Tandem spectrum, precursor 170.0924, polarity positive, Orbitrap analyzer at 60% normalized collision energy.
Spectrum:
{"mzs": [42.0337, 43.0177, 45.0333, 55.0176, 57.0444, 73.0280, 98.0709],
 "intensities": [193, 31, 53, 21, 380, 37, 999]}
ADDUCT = [M+H]+
FORMULA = C7H11N3O2
SMILES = Cc1nc(C)n(CCC(=O)O)n1
